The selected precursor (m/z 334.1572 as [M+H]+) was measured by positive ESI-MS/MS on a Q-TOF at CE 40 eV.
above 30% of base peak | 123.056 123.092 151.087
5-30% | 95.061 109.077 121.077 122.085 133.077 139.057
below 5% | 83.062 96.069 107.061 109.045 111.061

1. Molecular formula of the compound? C17H20FN3O3
2. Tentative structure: Cc1ccc(F)c(OCC(=O)NC2(c3nc(C)c[nH]3)CCOC2)c1
